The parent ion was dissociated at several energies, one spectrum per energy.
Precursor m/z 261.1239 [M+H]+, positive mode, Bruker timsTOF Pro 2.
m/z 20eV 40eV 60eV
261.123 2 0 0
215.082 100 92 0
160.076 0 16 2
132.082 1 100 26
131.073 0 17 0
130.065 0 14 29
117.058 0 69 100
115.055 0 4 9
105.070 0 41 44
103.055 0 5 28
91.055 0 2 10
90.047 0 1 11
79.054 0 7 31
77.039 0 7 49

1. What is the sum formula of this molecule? C14H16N2O3
2. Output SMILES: CCOC(=O)c1nn(-c2ccc(C)cc2C)cc1O
